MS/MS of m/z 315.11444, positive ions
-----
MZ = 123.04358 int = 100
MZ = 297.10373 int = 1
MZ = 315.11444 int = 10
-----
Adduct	[M+H]+
Formula	C17H15FN2O3
Fragments	123.04358 C7H7O2+
Smiles	c1cc(-c2cc(CNC(=O)c3cc(C)oc3C)no2)ccc1F
Instrument	Orbitrap ID-X
Collision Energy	NCE 15%
